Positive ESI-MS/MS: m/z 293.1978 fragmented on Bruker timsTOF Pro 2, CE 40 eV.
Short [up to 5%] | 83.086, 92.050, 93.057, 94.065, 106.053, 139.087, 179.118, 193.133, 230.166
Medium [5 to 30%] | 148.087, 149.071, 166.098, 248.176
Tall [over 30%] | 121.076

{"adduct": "[M+H]+", "neutral_mass": "292.1899", "candidate_formulas": "C12H25FN4O3 (-1.9 ppm), C15H24N4O2 (+2.0 ppm), C14H29ClN2O2 (-4.2 ppm), C10H25ClN8 (+5.0 ppm), C12H28N4O2S (-9.5 ppm); 10 CHNOPSFCl formulas within 10 ppm", "formula": "C15H24N4O2", "fragments": "248.176 C14H22N3O+; 166.098 C8H12N3O+; 149.071 C8H9N2O+; 148.087 C8H10N3+; 121.076 C7H9N2+", "groups": "amide, pyridine", "smiles": "CCC(NC(=O)c1cc(N(C)C)ccn1)(C(N)=O)C(C)C"}
